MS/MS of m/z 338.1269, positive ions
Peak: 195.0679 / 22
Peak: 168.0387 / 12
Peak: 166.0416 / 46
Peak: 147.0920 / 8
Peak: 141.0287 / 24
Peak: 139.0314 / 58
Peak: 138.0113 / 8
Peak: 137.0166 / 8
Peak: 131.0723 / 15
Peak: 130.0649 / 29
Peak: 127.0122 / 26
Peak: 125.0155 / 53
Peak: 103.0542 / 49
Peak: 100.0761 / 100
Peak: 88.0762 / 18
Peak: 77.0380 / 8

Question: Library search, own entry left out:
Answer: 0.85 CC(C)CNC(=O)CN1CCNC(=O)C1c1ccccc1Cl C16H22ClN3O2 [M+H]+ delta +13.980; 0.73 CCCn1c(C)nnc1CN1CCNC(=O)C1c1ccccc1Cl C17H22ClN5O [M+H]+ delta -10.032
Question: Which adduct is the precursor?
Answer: [M+H]+
Question: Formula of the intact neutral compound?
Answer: C16H20ClN3O3
Question: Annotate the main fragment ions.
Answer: 166.0416 C9H9ClN+, 130.0649 C9H8N+, 125.0155 C7H6Cl+, 100.0761 C5H10NO+, 88.0762 C4H10NO+
Question: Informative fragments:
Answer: 125.0155 = chlorobenzyl, 100.0761 = methylene-morpholinium, 77.0380 = phenyl
Question: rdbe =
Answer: 8
Question: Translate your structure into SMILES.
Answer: c1(Cl)ccccc1C1C(=O)NCCN1CC(=O)N1CCOCC1
Question: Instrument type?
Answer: Bruker timsTOF Pro 2
Question: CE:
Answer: 60 eV
Question: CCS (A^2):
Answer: 175.1
